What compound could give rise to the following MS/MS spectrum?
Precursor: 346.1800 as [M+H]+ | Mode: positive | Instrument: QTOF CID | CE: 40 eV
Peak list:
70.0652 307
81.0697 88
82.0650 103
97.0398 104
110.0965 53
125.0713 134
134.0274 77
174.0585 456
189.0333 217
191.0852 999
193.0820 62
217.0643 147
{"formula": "C15H27N3O4S", "smiles": "COCC1(CNC(=O)N2CCC(N3CCCS3(=O)=O)C2)CCC1"}
